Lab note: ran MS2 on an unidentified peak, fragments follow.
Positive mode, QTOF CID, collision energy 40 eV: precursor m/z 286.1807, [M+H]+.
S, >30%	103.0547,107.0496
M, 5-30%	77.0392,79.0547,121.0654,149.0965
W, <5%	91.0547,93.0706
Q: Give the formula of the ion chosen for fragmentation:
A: C18H24NO2+
Q: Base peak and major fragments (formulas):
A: 107.0496 C7H7O+; 103.0547 C8H7+; 77.0392 C6H5+
Q: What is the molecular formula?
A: C18H23NO2
Q: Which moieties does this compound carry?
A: alcohol; secondary amine; benzene ring
Q: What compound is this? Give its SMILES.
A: CC(C)Oc1cccc(CNC(CO)c2ccccc2)c1
